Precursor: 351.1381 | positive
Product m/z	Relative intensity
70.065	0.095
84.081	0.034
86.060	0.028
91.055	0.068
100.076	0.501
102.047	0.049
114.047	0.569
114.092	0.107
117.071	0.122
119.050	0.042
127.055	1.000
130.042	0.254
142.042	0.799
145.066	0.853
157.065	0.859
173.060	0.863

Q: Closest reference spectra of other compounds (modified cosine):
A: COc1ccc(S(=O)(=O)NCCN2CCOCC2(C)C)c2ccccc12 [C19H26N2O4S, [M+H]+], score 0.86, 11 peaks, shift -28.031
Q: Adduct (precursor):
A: [M+H]+
Q: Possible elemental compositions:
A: C9H24ClFN6O3S (+1.5 ppm), C17H22N2O4S (+2.3 ppm), C14H26ClF3O2S (+4.0 ppm), C21H14N6 (+8.1 ppm); 82 CHNOPSFCl formulas within 10 ppm
Q: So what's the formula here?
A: C17H22N2O4S
Q: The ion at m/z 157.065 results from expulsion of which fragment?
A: C6H14N2O3S
Q: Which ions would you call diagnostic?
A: 100.076 = methylene-morpholinium
Q: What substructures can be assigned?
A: methoxy; tertiary amine; sulfonamide; benzene ring; morpholine
Q: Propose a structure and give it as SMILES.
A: COc1ccc(S(=O)(=O)NCCN2CCOCC2)c2ccccc12
Q: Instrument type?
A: Bruker timsTOF Pro 2
Q: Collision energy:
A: 60 eV
Q: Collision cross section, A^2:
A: 180.7
